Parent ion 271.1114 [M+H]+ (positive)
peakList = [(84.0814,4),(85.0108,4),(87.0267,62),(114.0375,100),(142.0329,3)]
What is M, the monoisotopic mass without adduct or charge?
270.1038
Candidate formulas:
C10H12F2N6O (+0.2 ppm), C12H18N2O3S (+1.1 ppm), C20H14O (-1.3 ppm), C9H17ClF2N4O (-6.6 ppm), C10H15FN6S (-8.0 ppm); 28 CHNOPSFCl formulas within 10 ppm
Formula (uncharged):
C12H18N2O3S
Formula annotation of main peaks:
114.0375 C5H8NS+; 84.0814 C5H10N+
Diagnostic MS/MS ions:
84.0814 = tetrahydropyridinium (piperidine type)
Candidate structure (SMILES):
Cc1sc(=O)n(CC(=O)N2CCCC(O)C2)c1C
MS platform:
Bruker timsTOF Pro 2
Energy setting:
60 eV
CCS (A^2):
157.6
